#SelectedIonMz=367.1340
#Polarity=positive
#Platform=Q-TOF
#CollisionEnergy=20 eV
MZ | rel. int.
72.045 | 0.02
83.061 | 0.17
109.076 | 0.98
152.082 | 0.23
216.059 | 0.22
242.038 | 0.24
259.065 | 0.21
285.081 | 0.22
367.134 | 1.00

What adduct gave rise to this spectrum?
[M+H]+
Anyone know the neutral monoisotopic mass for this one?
366.1259
Which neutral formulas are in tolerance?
C9H22Cl2F2N8O (+1.5 ppm), C17H20ClFN4O2 (+2.3 ppm), C15H16F6N4 (-3.3 ppm), C12H21Cl2FN8 (+4.6 ppm), C16H24ClFO6 (+6.0 ppm); 111 CHNOPSFCl formulas within 10 ppm
State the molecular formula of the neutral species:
C17H20ClFN4O2
State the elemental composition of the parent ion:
C17H21ClFN4O2+
Which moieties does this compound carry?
urea; benzene ring; morpholine; pyrazole; aryl fluoride; aryl chloride
SMILES:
CC(NC(=O)N1CCOC(c2ccc(F)cc2Cl)C1)c1cnn(C)c1
